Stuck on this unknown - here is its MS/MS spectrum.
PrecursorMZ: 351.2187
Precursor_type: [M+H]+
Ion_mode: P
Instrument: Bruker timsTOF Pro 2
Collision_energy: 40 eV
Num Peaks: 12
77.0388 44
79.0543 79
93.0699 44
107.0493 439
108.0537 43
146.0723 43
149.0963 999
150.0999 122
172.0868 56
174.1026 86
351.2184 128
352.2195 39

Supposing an [M+H]+ ion, M works out to 351.2187 - 1.0073 = 350.2114 Da.
Exam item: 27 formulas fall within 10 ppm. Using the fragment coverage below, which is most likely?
C18H27FN4O2 -1.1 ppm, 92%
C21H26N4O +2.2 ppm, 92%
C14H23FN10 +6.6 ppm, 92%
Coverage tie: C21H26N4O and C14H23FN10. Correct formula C21H26N4O, mass error +2.2 ppm, RDBE 11.
Going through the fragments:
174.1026 C10H12N3+, loss of C11H15NO
172.0868 C10H10N3+, loss of C11H17NO
149.0963 C10H13O+, loss of C11H14N4
107.0493 C7H7O+, loss of C14H20N4
79.0543 C6H7+, loss of C15H20N4O
Cleavage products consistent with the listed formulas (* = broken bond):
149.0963 *Cc1cccc(OCCC)c1
79.0543 *c1cccc(*)c1
So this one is 1-[(3-propoxyphenyl)methyl]-3-{[1,2,4]triazolo[4,3-a]pyridin-3-yl}piperidine, C21H26N4O, with SMILES CCCOc1cccc(CN2CCCC(c3nnc4ccccn34)C2)c1.
